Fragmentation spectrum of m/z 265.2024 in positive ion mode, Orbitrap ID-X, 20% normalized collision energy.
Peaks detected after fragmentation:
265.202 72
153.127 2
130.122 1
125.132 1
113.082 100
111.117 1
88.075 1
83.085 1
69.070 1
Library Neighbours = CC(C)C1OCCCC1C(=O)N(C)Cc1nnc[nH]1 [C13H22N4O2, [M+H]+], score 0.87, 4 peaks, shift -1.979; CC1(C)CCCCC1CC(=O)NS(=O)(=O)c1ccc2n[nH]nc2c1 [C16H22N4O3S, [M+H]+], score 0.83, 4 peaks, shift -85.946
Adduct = [M+H]+
Neutral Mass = 264.1950
Formula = C14H24N4O
Fragments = 113.082 C4H9N4+
Smiles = CCn1cnnc1NC(=O)CC1CCCCC1(C)C
